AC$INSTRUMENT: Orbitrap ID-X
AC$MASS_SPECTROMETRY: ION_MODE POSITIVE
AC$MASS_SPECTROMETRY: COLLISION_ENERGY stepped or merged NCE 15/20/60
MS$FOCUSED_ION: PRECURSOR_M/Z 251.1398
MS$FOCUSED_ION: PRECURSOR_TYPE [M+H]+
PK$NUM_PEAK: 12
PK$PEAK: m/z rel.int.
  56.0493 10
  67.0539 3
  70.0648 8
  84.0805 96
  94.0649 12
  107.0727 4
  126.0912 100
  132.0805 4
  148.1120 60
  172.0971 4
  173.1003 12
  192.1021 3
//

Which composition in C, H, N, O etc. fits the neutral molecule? C13H18N2O3
Translate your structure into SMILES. CC(=O)N1CCCCC1c1ccc(C(=O)O)n1C
